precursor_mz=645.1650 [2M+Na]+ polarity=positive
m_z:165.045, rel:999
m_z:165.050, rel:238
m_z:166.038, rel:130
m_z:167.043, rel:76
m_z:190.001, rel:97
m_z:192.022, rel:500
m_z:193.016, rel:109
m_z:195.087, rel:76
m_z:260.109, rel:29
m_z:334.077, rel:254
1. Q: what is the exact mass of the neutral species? 311.0875
2. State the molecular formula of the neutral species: C12H17N5OS2
3. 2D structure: CCCc1nnc(NC(=O)NCc2nc(C)c(C)s2)s1
4. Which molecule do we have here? 1-[(4,5-dimethyl-1,3-thiazol-2-yl)methyl]-3-(5-propyl-1,3,4-thiadiazol-2-yl)urea
5. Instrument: Bruker timsTOF Pro 2
6. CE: 40 eV
7. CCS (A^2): 249.2
